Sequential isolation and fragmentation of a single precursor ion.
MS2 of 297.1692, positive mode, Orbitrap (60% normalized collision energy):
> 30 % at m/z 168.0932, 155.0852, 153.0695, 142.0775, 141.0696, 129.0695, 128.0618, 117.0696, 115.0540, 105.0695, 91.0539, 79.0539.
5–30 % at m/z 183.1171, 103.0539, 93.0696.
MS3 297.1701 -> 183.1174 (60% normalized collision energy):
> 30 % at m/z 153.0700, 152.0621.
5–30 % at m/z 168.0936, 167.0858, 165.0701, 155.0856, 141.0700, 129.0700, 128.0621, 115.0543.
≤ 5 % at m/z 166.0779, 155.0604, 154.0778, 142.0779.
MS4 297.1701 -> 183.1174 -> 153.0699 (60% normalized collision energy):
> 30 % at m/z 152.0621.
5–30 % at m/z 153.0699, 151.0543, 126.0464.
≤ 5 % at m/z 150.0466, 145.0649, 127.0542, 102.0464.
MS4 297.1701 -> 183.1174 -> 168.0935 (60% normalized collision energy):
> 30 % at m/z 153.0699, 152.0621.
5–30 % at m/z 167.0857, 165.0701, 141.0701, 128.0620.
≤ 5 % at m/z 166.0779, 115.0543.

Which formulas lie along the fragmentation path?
C16H25O5+ -(C2H10O5)-> C14H15+ -(C2H6)-> C12H9+
C16H25O5+ -(C2H10O5)-> C14H15+ -(CH3)-> C13H12+
Q: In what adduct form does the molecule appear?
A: [M+H]+
Q: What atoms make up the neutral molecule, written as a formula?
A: C16H24O5
Q: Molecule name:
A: METHYL 2-[4-ETHENYL-2,6-DIHYDROXY-3-(3-HYDROXYPROP-1-EN-2-YL)-4-METHYLCYCLOHEXYL]PROP-2-ENOATE
Q: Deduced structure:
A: C=CC1(C)CC(O)C(C(=C)C(=O)OC)C(O)C1C(=C)CO
Q: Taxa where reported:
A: Centaurea aspera
